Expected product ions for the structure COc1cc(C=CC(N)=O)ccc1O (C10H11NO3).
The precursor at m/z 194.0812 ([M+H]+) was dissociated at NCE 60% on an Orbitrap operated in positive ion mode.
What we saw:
44.0130,4 CH2NO+; 63.0228,4 C5H3+; 65.0384,4 C5H5+; 78.0462,15 C6H6+; 79.0540,2 C6H7+
89.0383,100 C7H5+; 91.0540,13 C7H7+; 95.0490,3 C6H7O+; 105.0332,3 C7H5O+; 106.0412,7 C7H6O+
117.0334,35 C8H5O+; 134.0361,13 C8H6O2+; 135.0440,2 C8H7O2+; 145.0283,3 C9H5O2+; 149.0596,4 C9H9O2+
